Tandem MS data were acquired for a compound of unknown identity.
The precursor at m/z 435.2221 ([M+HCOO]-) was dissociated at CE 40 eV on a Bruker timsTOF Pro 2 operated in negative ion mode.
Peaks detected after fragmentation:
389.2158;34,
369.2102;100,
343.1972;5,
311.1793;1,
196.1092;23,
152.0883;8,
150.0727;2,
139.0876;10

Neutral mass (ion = [M+HCOO]-): 435.2221 - 44.9982 = 390.2239 Da.
Formula: C18H29F3N4O2, -0.9 ppm, RDBE 5 (one of 53 candidates at 10 ppm).
Fragments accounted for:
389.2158 C18H28F3N4O2-, loss of formic acid from the adduct (CH2O2)
369.2102 C18H27F2N4O2-, loss of CH3FO2
196.1092 C9H14N3O2-, loss of C10H16F3NO2
152.0883 C9H11FN-, loss of C10H19F2N3O4
139.0876 C7H11N2O-, loss of C12H19F3N2O3
Candidate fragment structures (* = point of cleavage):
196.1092 *C(=O)NC1CCN(CC(=O)NC)CC1
Formula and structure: C18H29F3N4O2; CNC(=O)CN1CCC(NC(=O)N2CCC(C(F)(F)F)C3(CCC3)C2)CC1
